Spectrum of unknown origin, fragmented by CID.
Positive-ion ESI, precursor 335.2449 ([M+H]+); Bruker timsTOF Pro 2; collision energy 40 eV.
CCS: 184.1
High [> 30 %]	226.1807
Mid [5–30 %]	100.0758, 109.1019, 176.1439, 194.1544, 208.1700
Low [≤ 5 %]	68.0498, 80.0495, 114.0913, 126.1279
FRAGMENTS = 226.1807 C13H24NO2+, 208.1700 C13H22NO+, 194.1544 C12H20NO+, 176.1439 C12H18N+, 109.1019 C8H13+, 100.0758 C5H10NO+
FORMULA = C18H30N4O2
SMILES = COC1CC(c2nnc3n2CCC3)N(CC2(O)CCC(C)CC2)C1
